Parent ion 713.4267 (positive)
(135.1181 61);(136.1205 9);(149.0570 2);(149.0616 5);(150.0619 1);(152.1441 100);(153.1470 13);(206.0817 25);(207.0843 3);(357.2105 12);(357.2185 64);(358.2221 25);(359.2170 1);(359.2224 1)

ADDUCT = [2M+H]+
NEUTRAL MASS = 356.2100
FORMULA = C21H28N2O3
GROUPS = amide; benzene ring
SMILES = CCOc1ccc(C(=O)NCC(=O)NC23CC4CC(CC(C4)C2)C3)cc1
INSTRUMENT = Bruker timsTOF Pro 2
COLLISION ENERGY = 40 eV
CCS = 281.0
